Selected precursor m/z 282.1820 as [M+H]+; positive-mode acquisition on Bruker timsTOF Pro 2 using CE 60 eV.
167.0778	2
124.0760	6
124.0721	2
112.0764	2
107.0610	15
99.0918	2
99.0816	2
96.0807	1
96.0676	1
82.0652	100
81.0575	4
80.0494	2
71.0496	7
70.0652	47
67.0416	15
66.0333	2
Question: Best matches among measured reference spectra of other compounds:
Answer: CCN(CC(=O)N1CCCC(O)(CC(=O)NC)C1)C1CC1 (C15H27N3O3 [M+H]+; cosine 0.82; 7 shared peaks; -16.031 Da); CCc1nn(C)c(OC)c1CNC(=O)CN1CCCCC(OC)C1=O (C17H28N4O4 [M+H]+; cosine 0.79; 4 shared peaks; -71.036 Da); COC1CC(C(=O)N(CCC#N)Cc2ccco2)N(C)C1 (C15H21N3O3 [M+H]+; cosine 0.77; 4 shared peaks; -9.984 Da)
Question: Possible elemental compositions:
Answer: C14H23N3O3 (+2.8 ppm), C12H28NO4P (-3.1 ppm), C12H25F2N3S (+3.6 ppm), C14H23F4N (-6.9 ppm), C11H27N3O3S (-9.2 ppm); 11 CHNOPSFCl formulas within 10 ppm
Question: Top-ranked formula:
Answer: C14H23N3O3
Question: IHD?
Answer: 5
Question: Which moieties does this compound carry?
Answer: urea
Question: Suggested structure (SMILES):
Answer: CCOC1CC(NC(=O)NCCc2c(C)noc2C)C1
